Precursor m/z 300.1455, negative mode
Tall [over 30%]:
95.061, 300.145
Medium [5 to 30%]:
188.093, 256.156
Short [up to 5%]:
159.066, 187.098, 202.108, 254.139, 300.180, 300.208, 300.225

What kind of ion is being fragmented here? [M-H]-
Which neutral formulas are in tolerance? C10H19F4N5O (+0.7 ppm), C15H19N5O2 (-3.6 ppm), C8H24N5O5P (+4.2 ppm), C13H18F3N5 (+4.5 ppm); 13 CHNOPSFCl formulas within 5 ppm
Empirical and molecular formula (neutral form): C15H19N5O2
Main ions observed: 256.156 C14H18N5-, 188.093 C9H10N5-, 95.061 C5H7N2-
Proposed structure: Cc1cc(C)n(-c2ccc(N3CCCC(C(=O)O)C3)nn2)n1
Instrument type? Orbitrap ID-X
Collision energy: stepped or merged NCE 20/45/60
